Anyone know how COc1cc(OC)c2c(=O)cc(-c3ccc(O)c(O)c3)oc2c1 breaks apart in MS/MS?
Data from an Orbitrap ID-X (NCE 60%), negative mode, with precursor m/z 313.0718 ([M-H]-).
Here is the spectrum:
Intense [above 30% of base peak]: [133.0287]
Moderate [5-30%]: [165.0184; 227.0340; 255.0289 [C14H7O5-]; 269.0445 [C15H9O5-]; 282.0161 [C15H6O6-]; 283.0237 [C15H7O6-]; 297.0395 [C16H9O6-]; 298.0474 [C16H10O6-]]
Faint [below 5%]: [132.0209; 135.0080; 211.0390; 225.0547 [C14H9O3-]; 241.0496 [C14H9O4-]; 268.0366 [C15H8O5-]; 270.0525 [C15H10O5-]]
